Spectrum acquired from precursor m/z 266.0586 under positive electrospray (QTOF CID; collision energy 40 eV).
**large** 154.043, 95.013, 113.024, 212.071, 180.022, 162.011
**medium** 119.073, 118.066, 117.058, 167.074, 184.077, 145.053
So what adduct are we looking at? [M+H]+
Which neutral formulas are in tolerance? C12H4FN7 (+0.4 ppm), C13H12ClNO3 (+2.8 ppm), C6H6F3N7O2 (-8.2 ppm); 35 CHNOPSFCl formulas within 10 ppm
So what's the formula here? C13H12ClNO3
Precursor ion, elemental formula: C13H13ClNO3+
Product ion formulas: 154.043 C8H9ClN+, 113.024 C5H5O3+, 95.013 C5H3O2+
Structure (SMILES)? c1ccc(Cl)c2c1N(C(=O)C1(C(=O)O)CC1)CC2
